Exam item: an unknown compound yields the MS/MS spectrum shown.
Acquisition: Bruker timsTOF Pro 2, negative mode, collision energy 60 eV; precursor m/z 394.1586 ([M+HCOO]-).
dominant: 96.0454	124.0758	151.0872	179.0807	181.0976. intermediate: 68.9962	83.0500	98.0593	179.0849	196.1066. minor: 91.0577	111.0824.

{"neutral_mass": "349.1613", "precursor_ion": "C16H23F3N3O5-", "fragments": "181.0976 C9H13N2O2-, 179.0807 C7H10F3N2-, 151.0872 C8H11N2O-, 124.0758 C7H10NO-, 96.0454 C5H6NO-", "formula": "C15H22F3N3O3", "rdbe": "5", "groups": "alcohol, urea, piperidine, trifluoromethyl", "smiles": "N1(C(=O)NCCCc2c(C)noc2C)CCC(O)(C(F)(F)F)CC1"}
